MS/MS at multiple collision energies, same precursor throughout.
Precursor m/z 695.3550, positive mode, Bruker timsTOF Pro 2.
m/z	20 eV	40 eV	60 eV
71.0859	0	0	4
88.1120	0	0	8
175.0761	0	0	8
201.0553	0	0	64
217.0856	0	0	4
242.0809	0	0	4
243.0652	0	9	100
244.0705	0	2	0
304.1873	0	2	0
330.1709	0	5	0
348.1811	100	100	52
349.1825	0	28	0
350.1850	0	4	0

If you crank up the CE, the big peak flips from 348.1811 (C19H26NO5+) to 243.0652 (C14H11O4+).
Adduct: [2M+H]+
Fragments: 348.1811 C19H26NO5+; 243.0652 C14H11O4+; 201.0553 C12H9O3+
Formula: C19H25NO5
Smiles: c1ccc(C2C(C(=O)O)CCC(=O)N2CC(C)(C)C)c2c1OCCO2
